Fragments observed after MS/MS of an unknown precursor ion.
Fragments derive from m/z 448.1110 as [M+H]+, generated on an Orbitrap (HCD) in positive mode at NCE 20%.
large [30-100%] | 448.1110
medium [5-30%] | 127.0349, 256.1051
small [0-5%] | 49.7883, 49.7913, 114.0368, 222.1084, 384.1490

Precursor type [M+H]+; M(neutral) = 448.1110 - 1.0073 = 447.1037 Da.
Formula: C19H18F5N3O2S, -0.6 ppm, RDBE 10 (one of 150 candidates at 5 ppm).
Explaining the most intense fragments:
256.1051 C12H13F3N3+, loss of C7H6F2O2S
127.0349 C7H5F2+, loss of C12H14F3N3O2S
Assign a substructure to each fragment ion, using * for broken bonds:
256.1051 *N1CCC2CN(c3ccc(C(F)(F)F)cn3)CC21
127.0349 *Cc1cc(F)ccc1F
Confirmed: O=S(=O)(Cc1cc(F)ccc1F)N1CCC2CN(c3ccc(C(F)(F)F)cn3)CC21 (C19H18F5N3O2S).
